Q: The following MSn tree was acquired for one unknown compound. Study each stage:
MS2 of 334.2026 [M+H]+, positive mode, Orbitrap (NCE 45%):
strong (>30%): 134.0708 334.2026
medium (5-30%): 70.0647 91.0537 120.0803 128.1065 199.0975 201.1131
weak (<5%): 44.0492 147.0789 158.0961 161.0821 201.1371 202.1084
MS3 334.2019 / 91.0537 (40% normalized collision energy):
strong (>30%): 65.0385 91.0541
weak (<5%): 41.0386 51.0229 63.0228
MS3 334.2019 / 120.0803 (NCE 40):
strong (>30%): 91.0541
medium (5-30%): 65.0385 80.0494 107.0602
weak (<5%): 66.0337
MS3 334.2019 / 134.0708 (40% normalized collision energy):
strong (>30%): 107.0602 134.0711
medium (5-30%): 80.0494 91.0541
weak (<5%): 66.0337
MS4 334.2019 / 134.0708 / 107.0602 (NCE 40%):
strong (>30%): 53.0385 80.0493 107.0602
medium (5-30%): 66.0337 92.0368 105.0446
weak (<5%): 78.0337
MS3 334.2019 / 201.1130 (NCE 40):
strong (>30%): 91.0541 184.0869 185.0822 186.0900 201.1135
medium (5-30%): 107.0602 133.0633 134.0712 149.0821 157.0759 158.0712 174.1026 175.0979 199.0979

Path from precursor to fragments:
C20H24N5+, minus C13H17N5 gives C7H7+
C20H24N5+, minus C12H14N4 gives C8H10N+
C20H24N5+, minus C13H16N2 gives C7H8N3+, minus CHN gives C6H7N2+
C20H24N5+, minus C9H11N gives C11H13N4+
formula: C20H23N5
smiles: Cc1cc2ncnc(N3CC4CN(Cc5ccccc5)CC4C3)c2[nH]1
